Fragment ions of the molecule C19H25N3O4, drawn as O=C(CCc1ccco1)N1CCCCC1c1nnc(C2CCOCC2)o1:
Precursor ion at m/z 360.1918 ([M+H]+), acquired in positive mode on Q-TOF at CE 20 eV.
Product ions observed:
strong (>30%): 84.081 155.082 206.118 238.155
medium (5-30%): 360.192
weak (<5%): 109.076 277.119 81.035
Collision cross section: 274.5
